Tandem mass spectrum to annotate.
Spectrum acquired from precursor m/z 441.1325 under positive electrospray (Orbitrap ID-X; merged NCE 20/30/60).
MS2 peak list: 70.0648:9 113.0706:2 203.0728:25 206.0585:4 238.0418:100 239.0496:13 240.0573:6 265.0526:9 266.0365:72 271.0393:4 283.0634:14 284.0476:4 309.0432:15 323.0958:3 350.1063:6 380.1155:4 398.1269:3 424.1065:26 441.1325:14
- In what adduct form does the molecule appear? [M+H]+
- Mass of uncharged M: 440.1251
- What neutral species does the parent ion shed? H3N (ammonia) to 424.1065
- Formula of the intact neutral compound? C22H21ClN4O4
- Determine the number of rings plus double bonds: 14
- Can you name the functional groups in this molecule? carboxylic acid, amide, urea, benzene ring, pyridine, aryl chloride
- SMILES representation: n1c(-c2ccc(Cl)cc2)cc(C(=O)NC(CCCNC(N)=O)C(=O)O)c2ccccc12
- State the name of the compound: EiM08-22269
